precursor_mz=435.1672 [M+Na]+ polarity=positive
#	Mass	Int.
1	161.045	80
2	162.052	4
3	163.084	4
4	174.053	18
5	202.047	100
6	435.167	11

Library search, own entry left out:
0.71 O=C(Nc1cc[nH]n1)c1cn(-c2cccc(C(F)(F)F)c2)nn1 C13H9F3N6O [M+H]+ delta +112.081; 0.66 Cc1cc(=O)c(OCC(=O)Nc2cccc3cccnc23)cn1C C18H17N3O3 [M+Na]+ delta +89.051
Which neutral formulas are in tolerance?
C18H28N4O5S (-0.1 ppm), C21H33ClN2S2 (+1.5 ppm), C20H38Cl2S2 (-3.0 ppm); 64 CHNOPSFCl formulas within 5 ppm
Assigned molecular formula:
C18H28N4O5S
Precursor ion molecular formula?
C18H28N4NaO5S+
DBE:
7
Anyone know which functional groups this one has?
amide; sulfonamide; pyridine; pyrrolidine
Compound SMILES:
Cc1cc(=O)c(OCC(=O)N2CCCN(S(=O)(=O)N3CCCC3)CC2)cn1C
Instrument:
Orbitrap ID-X
Collision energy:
stepped or merged NCE 20/45
